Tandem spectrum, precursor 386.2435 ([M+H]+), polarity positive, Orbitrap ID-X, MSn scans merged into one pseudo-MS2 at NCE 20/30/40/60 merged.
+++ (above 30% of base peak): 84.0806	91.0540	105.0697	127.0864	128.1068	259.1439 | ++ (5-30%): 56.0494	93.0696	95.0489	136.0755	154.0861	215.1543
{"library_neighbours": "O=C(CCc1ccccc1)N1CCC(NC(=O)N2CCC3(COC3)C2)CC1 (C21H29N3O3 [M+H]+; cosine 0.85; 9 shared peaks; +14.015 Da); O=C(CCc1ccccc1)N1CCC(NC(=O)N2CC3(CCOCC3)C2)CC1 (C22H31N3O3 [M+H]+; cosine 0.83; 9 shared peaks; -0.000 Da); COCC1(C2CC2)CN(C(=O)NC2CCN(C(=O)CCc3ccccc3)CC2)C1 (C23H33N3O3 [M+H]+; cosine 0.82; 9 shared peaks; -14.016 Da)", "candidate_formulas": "C22H31N3O3 (-0.8 ppm), C13H33FN7O3P (-1.1 ppm), C17H34F3N3OS (-3.2 ppm); 20 CHNOPSFCl formulas within 5 ppm", "formula": "C22H31N3O3", "diagnostic_ions": "91.0540 = benzyl/tropylium; 84.0806 = tetrahydropyridinium (piperidine type)", "groups": "amide; urea; benzene ring; piperidine", "smiles": "O=C(CCc1ccccc1)N1CCC(NC(=O)N2CCC3(CCO3)CC2)CC1"}
